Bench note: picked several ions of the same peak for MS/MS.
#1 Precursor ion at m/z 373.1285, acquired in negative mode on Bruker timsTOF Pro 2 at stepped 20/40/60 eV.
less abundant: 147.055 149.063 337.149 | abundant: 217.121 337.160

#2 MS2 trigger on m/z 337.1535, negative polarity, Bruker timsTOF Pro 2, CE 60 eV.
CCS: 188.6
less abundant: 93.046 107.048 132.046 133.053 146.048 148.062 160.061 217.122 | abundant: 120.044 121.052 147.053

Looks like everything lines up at 338.1591 from 373.1285 as [M+Cl]-; 338.1608 from 337.1535 as [M-H]- neutral.
What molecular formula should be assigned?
C16H18N8O
Note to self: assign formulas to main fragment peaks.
from the [M-H]- precursor, 160.061 C7H6N5-, 148.062 C6H6N5-, 133.053 C6H5N4-, 121.052 C5H5N4-, 93.046 C5H5N2-
In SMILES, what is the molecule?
Cc1nc2cncc(N3CCN(C(=O)Nc4ccncc4)CC3)n2n1
